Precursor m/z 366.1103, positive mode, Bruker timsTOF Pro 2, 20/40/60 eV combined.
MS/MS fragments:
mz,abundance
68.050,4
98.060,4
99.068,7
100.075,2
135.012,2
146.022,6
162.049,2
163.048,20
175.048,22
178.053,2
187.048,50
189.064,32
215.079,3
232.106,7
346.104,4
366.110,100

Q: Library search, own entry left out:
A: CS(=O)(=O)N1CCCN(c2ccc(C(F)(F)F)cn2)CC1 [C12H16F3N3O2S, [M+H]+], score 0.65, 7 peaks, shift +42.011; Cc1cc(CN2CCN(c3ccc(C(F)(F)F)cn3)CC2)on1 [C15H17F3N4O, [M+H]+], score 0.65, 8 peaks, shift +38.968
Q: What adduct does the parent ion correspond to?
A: [M+H]+
Q: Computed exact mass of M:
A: 365.1021
Q: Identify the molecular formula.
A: C14H18F3N3O3S
Q: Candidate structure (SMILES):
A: CC(C(=O)N1CCN(c2ccc(C(F)(F)F)cn2)CC1)S(C)(=O)=O
Q: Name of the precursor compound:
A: 2-methanesulfonyl-1-{4-[5-(trifluoromethyl)pyridin-2-yl]piperazin-1-yl}propan-1-one
